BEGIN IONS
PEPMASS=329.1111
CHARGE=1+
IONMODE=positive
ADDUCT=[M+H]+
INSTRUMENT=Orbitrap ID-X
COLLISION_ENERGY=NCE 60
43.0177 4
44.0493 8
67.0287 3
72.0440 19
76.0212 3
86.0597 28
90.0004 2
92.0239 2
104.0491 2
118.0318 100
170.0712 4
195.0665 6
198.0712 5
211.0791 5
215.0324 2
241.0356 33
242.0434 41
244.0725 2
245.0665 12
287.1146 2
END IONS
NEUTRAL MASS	328.1046
CANDIDATE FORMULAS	C18H17FN2OS (-2.3 ppm), C10H19ClF2N6S (-3.1 ppm), C10H16ClF3N6O (+3.7 ppm); 39 CHNOPSFCl formulas within 5 ppm
FORMULA	C18H17FN2OS
FRAGMENTS	242.0434 C14H9FNS+, 241.0356 C14H8FNS+, 118.0318 C4H8NOS+
SMILES	CC(=O)NCCSc1c(-c2ccc(F)cc2)[nH]c2ccccc12
